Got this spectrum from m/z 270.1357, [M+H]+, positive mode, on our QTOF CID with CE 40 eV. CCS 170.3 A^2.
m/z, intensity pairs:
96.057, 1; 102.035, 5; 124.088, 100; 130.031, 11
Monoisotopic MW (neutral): 269.1277
Deduce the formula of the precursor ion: C14H16N5O+
Which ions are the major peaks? 124.088 C6H10N3+, 102.035 C7H4N+
Annotate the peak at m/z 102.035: C7H4N+
Loss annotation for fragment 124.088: C8H6N2O
Neutral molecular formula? C14H15N5O
Total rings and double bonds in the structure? 10
Notes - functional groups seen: amide, nitrile, benzene ring
What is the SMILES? Cc1nnc(CCNC(=O)c2cccc(C#N)c2)n1C
